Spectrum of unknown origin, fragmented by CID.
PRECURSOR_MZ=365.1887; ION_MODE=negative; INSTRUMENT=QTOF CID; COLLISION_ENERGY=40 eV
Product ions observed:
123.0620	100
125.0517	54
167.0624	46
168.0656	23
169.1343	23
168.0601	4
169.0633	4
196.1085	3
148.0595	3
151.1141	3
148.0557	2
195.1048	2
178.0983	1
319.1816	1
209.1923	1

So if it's [M+HCOO]-, the molecule itself is 365.1887 - 44.9982 = 320.1905 Da.
Mass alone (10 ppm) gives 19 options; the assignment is C18H25FN2O2, error +1.5 ppm, RDBE 7.
Fragment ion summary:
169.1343 C9H17N2O-, loss of C10H9FO3
123.0620 C8H8F-, loss of C11H18N2O4
Fragments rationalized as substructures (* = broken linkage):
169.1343 *NCCNC(=O)C1CCCCC1
123.0620 *C(C)c1cccc(F)c1
Best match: N-[2-(cyclohexylformamido)ethyl]-2-(3-fluorophenyl)propanamide (C18H25FN2O2), SMILES c1ccc(F)cc1C(C)C(=O)NCCNC(=O)C1CCCCC1
